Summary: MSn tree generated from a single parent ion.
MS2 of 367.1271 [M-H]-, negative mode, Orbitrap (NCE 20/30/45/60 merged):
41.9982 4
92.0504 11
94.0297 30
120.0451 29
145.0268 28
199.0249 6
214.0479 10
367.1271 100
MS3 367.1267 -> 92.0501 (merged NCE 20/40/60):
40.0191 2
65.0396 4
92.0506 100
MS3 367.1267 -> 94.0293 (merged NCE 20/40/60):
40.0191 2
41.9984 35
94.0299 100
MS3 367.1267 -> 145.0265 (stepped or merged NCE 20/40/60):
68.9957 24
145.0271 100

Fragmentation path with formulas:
C18H18F3N2O3- -(C12H12F3NO3)-> C6H6N-
C18H18F3N2O3- -(C13H14F3NO2)-> C5H4NO-
C18H18F3N2O3- -(C11H14N2O3)-> C7H4F3-
1. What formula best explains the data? C18H19F3N2O3
2. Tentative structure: COCCn1cc(C(=O)NC(C)c2cccc(C(F)(F)F)c2)ccc1=O
